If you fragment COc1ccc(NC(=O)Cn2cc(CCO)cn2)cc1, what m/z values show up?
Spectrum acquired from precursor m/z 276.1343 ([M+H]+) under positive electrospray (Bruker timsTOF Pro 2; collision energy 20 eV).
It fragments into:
s >30%: 125.0718 [C6H9N2O+], 276.1348 [C14H18N3O3+]
m 5-30%: 136.0765 [C8H10NO+], 258.1245 [C14H16N3O2+]
w <5%: 107.0609 [C6H7N2+], 113.0712 [C5H9N2O+], 164.0716 [C9H10NO2+]
